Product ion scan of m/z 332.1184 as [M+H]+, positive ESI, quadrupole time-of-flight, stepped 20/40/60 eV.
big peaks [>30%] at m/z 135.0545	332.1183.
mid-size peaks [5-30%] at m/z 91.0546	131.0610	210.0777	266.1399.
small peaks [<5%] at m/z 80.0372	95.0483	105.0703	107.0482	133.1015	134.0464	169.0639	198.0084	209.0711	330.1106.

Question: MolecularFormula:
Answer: C15H17N5O2S
Question: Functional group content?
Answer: sulfonamide, benzene ring, pyrimidine
Question: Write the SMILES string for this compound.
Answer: c1(S(=O)(=O)Nc2nc3ncccn3n2)ccc(CC(C)C)cc1
